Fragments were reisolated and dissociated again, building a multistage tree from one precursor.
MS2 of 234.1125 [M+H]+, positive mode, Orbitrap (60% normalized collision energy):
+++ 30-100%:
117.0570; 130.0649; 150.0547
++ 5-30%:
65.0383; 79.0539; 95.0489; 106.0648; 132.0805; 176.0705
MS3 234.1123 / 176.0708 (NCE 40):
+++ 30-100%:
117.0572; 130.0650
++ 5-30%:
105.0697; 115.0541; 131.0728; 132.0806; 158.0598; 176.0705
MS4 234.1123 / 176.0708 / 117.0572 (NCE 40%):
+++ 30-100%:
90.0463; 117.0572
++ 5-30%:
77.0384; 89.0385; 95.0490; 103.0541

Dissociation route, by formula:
C13H16NO3+, minus C3H6O gives C10H10NO2+, minus C2H3O2 gives C8H7N+
Q: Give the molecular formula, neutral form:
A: C13H15NO3
Q: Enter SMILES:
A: O=C(O)c1ccc(N2CC3CCC(C2)O3)cc1
